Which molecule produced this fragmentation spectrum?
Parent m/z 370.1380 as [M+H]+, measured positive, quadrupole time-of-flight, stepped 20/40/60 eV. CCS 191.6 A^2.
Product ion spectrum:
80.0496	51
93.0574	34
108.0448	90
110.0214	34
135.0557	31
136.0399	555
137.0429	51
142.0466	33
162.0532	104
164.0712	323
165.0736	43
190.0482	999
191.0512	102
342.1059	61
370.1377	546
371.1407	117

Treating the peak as [M+H]+ leaves a neutral of 370.1380 - 1.0073 = 369.1307 Da.
94 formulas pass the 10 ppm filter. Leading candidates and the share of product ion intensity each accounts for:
C12H16FN9O4 -0.6 ppm, 96%
C14H19F4N3O4 -1.2 ppm, 96%
C17H18F3N3O3 +1.9 ppm, 96%
C13H20N7O4P -1.9 ppm, 96%
C15H15N9O3 +2.5 ppm, 96%
No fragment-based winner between C17H18F3N3O3 and C15H15N9O3; C17H18F3N3O3 is assigned (+1.9 ppm, RDBE 9).
Product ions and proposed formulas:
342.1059 C15H15F3N3O3+, loss of ethylene (C2H4)
190.0482 C8H7F3NO+, loss of C9H12N2O2
162.0532 C7H7F3N+, loss of C10H12N2O3
142.0466 C7H6F2N+, loss of C10H13FN2O3
108.0448 C6H6NO+, loss of C11H13F3N2O2
93.0574 C6H7N+, loss of C11H12F3N2O3
80.0496 C5H6N+, loss of C12H13F3N2O3
Substructures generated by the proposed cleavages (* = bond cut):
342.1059 *Oc1nc(C)ccc1C(=O)NCc1ccc(OCC(F)(F)F)nc1
190.0482 *Cc1ccc(OCC(F)(F)F)nc1
80.0496 *c1ccc(*)nc1
Output: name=2-ethoxy-6-methyl-N-{[6-(2,2,2-trifluoroethoxy)pyridin-3-yl]methyl}pyridine-3-carboxamide; formula=C17H18F3N3O3; smiles=n1c(C)ccc(C(=O)NCc2ccc(OCC(F)(F)F)nc2)c1OCC
